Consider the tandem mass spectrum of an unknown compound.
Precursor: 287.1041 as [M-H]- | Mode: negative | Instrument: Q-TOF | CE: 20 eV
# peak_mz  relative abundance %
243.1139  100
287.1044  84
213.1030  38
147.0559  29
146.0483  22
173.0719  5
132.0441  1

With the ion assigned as [M-H]-, the free molecule has mass 287.1041 + 1.0073 = 288.1114.
Q: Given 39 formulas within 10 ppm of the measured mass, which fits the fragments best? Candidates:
C8H16N8O2S -1.1 ppm, 100%
C15H16N2O4 +1.3 ppm, 100%
C9H17N6O3P +4.9 ppm, 100%
C8H13FN8O3 +6.6 ppm, 100%
Rather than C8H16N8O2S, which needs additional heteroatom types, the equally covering C15H16N2O4 is selected (+1.3 ppm, RDBE 9).
Candidate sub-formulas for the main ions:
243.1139 C14H15N2O2-, loss of carbon dioxide (CO2)
213.1030 C13H13N2O-, loss of C2H2O3
173.0719 C10H9N2O-, loss of C5H6O3
147.0559 C8H7N2O-, loss of C7H8O3
146.0483 C8H6N2O-, loss of C7H9O3
Parts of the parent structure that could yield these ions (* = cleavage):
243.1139 *C12COCC1CN(c1nc3cccc(C)c3o1)C2
173.0719 *CN(C*)c1nc2cccc(C)c2o1
147.0559 *N(*)c1nc2cccc(C)c2o1
146.0483 *N(*)c1nc2cccc(C)c2o1
Everything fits rac-(3aR,6aR)-5-(7-methyl-1,3-benzoxazol-2-yl)-hexahydro-1H-furo[3,4-c]pyrrole-3a-carboxylic acid, C15H16N2O4, SMILES Cc1cccc2nc(N3CC4COCC4(C(=O)O)C3)oc12.
